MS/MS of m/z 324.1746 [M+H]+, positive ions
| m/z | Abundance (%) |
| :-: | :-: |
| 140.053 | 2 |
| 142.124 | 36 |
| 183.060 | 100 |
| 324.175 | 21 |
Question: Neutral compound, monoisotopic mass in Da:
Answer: 323.1667
Question: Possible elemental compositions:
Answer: C16H25N3O2S (+1.8 ppm), C13H23F6NO (-3.3 ppm), C12H25N3O7 (-6.0 ppm); 27 CHNOPSFCl formulas within 10 ppm
Question: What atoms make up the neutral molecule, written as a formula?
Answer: C16H25N3O2S
Question: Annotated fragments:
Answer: 183.060 C8H11N2OS+; 142.124 C8H16NO+
Question: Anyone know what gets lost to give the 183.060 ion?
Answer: C8H15NO
Question: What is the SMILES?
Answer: CCc1cnc(CCNC(=O)N2CCOCC3(CCC3)C2)s1
Question: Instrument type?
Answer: Bruker timsTOF Pro 2
Question: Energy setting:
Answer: 20 eV
Question: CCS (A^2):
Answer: 178.5
